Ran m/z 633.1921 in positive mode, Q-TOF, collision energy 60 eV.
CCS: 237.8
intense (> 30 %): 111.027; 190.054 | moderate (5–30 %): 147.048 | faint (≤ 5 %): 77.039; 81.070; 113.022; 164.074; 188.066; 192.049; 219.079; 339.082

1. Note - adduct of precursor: [2M+H]+
2. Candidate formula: C13H20N2O3S2
3. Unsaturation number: 5
4. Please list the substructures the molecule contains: sulfone, urea, thiophene
5. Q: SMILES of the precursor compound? C1CS(=O)(=O)CCC1CNC(=O)NCc1sccc1C
